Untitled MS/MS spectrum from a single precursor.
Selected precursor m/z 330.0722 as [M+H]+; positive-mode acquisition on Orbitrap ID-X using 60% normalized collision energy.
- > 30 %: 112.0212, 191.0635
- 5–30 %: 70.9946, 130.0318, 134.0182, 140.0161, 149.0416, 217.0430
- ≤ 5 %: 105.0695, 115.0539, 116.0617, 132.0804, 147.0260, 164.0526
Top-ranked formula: C16H15N3OS2. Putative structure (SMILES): Cc1nc(CC(=O)Nc2nc(-c3ccccc3)c(C)s2)cs1. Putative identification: 2-(2-METHYL-1,3-THIAZOL-4-YL)-N-(5-METHYL-4-PHENYL-1,3-THIAZOL-2-YL)ACETAMIDE.
